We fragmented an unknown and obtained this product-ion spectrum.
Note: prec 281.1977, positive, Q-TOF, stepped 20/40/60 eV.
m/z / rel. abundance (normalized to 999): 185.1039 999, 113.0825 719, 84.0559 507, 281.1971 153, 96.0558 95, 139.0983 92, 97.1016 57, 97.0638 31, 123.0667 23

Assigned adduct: [M+H]+. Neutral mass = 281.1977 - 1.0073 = 280.1904 Da.
10 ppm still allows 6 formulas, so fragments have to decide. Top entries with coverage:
C14H24N4O2 +1.8 ppm, 100%
C11H25FN4O3 -2.3 ppm, 42%
C12H29N2O3P -4.1 ppm, 99%
C9H25ClN8 +4.8 ppm, 42%
C13H28O6 +6.5 ppm, 1%
The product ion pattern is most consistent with C14H24N4O2 (mass error +1.8 ppm, RDBE 5).
Peak-by-peak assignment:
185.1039 C7H13N4O2+, loss of C7H12
139.0983 C6H11N4+, loss of C8H14O2
113.0825 C4H9N4+, loss of C10H16O2
97.1016 C7H13+, loss of C7H12N4O2
97.0638 C6H9O+, loss of C8H16N4O
96.0558 C4H6N3+, loss of C10H19NO2
84.0559 C3H6N3+, loss of C11H19NO2
It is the C14H24N4O2 compound drawn as CC(OC1CCCCCC1)C(=O)NCc1nncn1C.
